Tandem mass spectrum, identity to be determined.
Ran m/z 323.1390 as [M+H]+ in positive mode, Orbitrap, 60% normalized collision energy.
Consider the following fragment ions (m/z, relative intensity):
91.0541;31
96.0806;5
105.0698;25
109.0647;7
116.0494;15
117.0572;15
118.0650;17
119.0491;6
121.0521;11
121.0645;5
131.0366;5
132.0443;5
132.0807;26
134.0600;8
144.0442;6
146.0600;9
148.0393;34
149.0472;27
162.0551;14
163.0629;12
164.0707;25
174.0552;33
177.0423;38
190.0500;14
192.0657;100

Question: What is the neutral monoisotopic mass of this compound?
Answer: 322.1317
Question: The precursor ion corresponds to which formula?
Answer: C19H19N2O3+
Question: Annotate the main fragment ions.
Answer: 192.0657 C10H10NO3+, 177.0423 C9H7NO3+, 174.0552 C10H8NO2+, 148.0393 C8H6NO2+, 91.0541 C7H7+
Question: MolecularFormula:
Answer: C19H18N2O3
Question: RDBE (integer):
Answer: 12
Question: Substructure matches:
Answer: lactam, methoxy, benzene ring
Question: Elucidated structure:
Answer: COc1ccc2c(c1OC)C(=O)N1N=C(c3ccc(C)cc3)CC21
